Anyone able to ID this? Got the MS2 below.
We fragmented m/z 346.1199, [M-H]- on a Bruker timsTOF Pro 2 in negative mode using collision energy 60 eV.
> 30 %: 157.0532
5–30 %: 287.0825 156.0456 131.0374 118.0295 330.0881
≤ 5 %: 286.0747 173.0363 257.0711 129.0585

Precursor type [M-H]-; M(neutral) = 346.1199 + 1.0073 = 347.1272 Da.
A 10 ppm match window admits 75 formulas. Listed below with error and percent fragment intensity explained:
C20H17N3O3 +0.5 ppm, 100%
C10H15F2N9O3 +1.7 ppm, 100%
C14H18N7O2P +3.5 ppm, 100%
C15H17F4N3O2 +4.3 ppm, 100%
C13H14FN9O2 +5.0 ppm, 100%
Coverage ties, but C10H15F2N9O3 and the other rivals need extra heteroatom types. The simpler C20H17N3O3 is right (+0.5 ppm; RDBE 14).
Going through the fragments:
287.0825 C18H11N2O2-, loss of C2H5NO
157.0532 C10H7NO-, loss of C10H9N2O2
156.0456 C10H6NO-, loss of C10H10N2O2
131.0374 C8H5NO-, loss of C12H11N2O2
118.0295 C7H4NO-, loss of C13H12N2O2
Assigned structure COc1ccc2cc(C(=O)Nc3ccc4c(c3)C(=O)NC4)c(C)nc2c1; molecular formula C20H17N3O3.
